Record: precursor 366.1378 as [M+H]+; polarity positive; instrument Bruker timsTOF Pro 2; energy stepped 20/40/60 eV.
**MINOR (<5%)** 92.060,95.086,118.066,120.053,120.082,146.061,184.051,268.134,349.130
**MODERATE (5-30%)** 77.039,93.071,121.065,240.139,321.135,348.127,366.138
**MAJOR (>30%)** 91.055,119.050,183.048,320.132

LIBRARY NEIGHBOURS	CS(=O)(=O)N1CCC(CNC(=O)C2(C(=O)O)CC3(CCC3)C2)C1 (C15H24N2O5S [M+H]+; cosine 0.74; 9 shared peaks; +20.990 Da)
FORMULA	C18H23NO5S
GROUPS	carboxylic acid; amide; sulfone; benzene ring
SMILES	CS(=O)(=O)Cc1ccccc1CNC(=O)C1(C(=O)O)CC2(CCC2)C1
